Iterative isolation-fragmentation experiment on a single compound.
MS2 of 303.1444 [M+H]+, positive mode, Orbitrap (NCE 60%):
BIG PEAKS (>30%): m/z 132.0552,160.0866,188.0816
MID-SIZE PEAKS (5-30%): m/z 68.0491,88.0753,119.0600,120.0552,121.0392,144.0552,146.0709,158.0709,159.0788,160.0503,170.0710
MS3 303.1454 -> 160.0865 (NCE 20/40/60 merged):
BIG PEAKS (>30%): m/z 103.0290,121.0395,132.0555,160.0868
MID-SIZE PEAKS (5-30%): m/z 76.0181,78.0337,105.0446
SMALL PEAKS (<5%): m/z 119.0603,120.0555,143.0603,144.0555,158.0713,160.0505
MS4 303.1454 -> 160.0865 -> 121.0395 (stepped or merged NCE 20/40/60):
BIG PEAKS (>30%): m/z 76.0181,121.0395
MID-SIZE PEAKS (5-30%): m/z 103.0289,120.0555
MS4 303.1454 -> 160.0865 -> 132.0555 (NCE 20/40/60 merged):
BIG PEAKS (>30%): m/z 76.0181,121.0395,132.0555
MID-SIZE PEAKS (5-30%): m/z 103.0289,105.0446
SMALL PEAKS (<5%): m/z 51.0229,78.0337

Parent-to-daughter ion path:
C15H19N4O3+ -(C6H9NO3)-> C9H10N3+ -(C2H4)-> C7H6N3+
{"formula": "C15H18N4O3", "smiles": "N#Cc1ccnc(N2CCOC(C(=O)N3CCOCC3)C2)c1", "name": "2-[2-(morpholine-4-carbonyl)morpholin-4-yl]pyridine-4-carbonitrile"}
